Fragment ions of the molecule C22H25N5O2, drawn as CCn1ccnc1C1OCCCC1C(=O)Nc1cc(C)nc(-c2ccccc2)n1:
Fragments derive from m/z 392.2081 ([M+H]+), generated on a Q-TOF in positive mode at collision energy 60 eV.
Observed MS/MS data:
207.113,100  123.056,58  111.044,55  179.082,33  135.092,30  125.071,23  151.087,21  133.076,21  161.108,21  163.123,18  189.103,15  83.049,13  134.084,12  179.118,10  107.060,10  109.076,9  161.071,9  147.092,9  97.040,9  83.013,9
